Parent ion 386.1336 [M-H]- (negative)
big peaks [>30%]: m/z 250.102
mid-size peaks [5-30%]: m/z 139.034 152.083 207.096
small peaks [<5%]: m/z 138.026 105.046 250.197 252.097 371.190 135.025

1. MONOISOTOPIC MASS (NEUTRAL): 387.1417
2. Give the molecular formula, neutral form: C20H22FN3O2S
3. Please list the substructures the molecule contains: amide, benzene ring, piperidine, thiazole, aryl fluoride
4. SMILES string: O=C(Nc1nc(C2CC2)cs1)C1CCCN(C(=O)Cc2ccc(F)cc2)C1
5. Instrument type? Bruker timsTOF Pro 2
6. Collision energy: 40 eV
7. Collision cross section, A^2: 193.2
